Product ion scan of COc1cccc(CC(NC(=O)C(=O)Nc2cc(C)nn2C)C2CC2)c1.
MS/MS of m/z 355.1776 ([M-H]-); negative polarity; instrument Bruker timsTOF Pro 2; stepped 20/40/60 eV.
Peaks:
|m/e|Abund|
|---|---|
|95.0491|31|
|106.0428|8|
|108.0566|4|
|110.0723|83|
|181.0721|5|
|355.1779|100|
Collision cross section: 190.9
